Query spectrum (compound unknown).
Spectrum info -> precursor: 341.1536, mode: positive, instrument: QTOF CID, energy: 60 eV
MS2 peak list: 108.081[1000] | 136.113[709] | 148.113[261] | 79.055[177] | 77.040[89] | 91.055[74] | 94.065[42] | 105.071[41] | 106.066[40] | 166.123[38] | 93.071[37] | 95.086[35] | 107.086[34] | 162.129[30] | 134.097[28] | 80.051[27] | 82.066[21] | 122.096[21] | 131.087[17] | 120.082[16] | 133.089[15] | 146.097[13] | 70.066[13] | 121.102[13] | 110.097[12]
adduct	[M+H]+
formula	C16H24N2O4S
smiles	C12CCC(C1)CC21CN(S(=O)(=O)Cc2ccon2)CC(C)(C)O1
name	(1S,2R,4R)-6',6'-dimethyl-4'-[(1,2-oxazol-3-yl)methanesulfonyl]spiro[bicyclo[2.2.1]heptane-2,2'-morpholine]
